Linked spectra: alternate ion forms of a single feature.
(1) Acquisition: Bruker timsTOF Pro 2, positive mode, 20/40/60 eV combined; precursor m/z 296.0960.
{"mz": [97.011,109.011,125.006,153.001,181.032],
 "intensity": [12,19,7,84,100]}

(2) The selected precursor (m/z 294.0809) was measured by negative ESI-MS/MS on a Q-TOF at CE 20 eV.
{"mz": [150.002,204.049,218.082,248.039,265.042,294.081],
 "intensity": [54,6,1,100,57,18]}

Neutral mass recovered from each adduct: 295.0887 from 296.0960 as [M+H]+, 295.0882 from 294.0809 as [M-H]-.
1. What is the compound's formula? C14H17NO4S
2. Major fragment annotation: from the [M-H]- precursor, 265.042 C12H11NO4S-, 248.039 C12H10NO3S-, 204.049 C11H10NOS-, 150.002 C7H4NOS-
3. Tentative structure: CCS(=O)c1ccccc1C(=O)NC1CC(C(=O)O)C1
